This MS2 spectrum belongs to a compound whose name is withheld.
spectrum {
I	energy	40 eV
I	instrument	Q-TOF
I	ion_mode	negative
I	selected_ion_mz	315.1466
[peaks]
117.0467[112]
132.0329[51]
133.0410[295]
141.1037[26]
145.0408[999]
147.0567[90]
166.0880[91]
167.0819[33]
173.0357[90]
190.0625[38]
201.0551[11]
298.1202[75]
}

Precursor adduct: [M-H]-
Calculate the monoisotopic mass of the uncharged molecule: 316.1535
Precursor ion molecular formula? C16H19N4O3-
Major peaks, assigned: 145.0408 C8H5N2O-; 133.0410 C7H5N2O-; 117.0467 C7H5N2-
Propose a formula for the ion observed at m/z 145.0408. C8H5N2O-
Identify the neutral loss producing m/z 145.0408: C8H14N2O2
What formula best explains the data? C16H20N4O3
Rings/DBs: 9
Contained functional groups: amide, benzene ring, imidazole
Identified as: N-(carbamoylmethyl)-N-cyclopentyl-2-(2-oxo-2,3-dihydro-1H-1,3-benzodiazol-1-yl)acetamide
Annotated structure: NC(=O)CN(C(=O)Cn1c(=O)[nH]c2ccccc21)C1CCCC1
